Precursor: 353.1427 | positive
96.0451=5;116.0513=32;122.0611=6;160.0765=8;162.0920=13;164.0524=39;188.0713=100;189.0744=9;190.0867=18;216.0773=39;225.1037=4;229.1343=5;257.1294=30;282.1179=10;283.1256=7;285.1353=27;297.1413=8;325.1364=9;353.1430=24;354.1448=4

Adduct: [M+H]+
Neutral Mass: 352.1347
Formula: C16H18F2N4O3
Fragments: 164.0524 C6H8F2NO2+; 116.0513 C5H7FNO+
Groups: amide; methoxy; benzene ring; pyrrolidine
Smiles: COc1ccc(-n2nnc(C(=O)N3CCC(OC(F)F)C3)c2C)cc1
Name: 4-[(3S)-3-(difluoromethoxy)pyrrolidine-1-carbonyl]-1-(4-methoxyphenyl)-5-methyl-1H-1,2,3-triazole
Instrument: Bruker timsTOF Pro 2
Collision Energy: 20 eV
Ccs: 181.8
